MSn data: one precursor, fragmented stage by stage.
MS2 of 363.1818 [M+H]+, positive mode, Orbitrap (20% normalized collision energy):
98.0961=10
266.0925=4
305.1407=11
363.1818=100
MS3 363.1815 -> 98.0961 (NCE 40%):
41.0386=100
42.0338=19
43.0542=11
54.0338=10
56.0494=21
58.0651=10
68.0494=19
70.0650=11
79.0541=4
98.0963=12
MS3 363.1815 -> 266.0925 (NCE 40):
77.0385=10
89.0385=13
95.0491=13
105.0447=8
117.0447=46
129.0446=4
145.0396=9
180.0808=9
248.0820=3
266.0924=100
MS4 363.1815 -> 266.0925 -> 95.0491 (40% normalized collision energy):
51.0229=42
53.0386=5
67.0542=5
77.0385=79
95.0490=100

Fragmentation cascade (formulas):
C21H23N4O2+ -(C15H11N3O2)-> C6H12N+
C21H23N4O2+ -(C6H11N)-> C15H12N3O2+ -(C9H5N3O)-> C6H7O+
MolecularFormula: C21H22N4O2. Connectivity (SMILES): CC1CN(C(=O)c2nc(-c3ccccc3)n(-c3ccccc3)n2)CC(C)O1.
